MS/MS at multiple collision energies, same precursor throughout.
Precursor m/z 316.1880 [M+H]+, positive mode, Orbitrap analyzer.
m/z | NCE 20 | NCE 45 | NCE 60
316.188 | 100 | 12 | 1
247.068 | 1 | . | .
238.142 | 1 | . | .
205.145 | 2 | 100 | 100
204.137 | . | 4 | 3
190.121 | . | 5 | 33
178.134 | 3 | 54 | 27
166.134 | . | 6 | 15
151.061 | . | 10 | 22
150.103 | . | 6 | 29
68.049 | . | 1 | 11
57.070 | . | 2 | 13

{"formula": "C15H21N7O", "smiles": "CN(Cc1nnc2n1CCNC2=O)c1ccnc(C(C)(C)C)n1"}
